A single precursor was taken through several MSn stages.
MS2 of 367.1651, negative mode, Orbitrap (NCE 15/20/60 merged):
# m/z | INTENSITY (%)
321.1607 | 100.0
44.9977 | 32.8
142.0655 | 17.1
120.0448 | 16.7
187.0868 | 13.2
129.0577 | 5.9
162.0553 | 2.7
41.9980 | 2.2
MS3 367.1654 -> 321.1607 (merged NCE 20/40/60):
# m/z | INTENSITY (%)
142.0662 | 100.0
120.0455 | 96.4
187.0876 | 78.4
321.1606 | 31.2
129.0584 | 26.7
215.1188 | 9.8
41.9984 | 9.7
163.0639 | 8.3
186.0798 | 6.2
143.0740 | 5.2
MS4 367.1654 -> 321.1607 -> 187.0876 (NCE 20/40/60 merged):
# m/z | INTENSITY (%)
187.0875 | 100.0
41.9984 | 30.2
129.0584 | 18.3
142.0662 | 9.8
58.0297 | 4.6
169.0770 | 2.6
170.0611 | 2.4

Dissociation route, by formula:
C21H23N2O4- -(CH2O2)-> C20H21N2O2- -(C9H10O)-> C11H11N2O-
1. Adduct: [M+HCOO]-
2. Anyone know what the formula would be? C20H22N2O2
3. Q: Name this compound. N-[(4-ETHOXYPHENYL)METHYL]-3-(1H-INDOL-4-YL)PROPANAMIDE
4. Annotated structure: c12cccc(CCC(=O)NCc3ccc(OCC)cc3)c1cc[nH]2
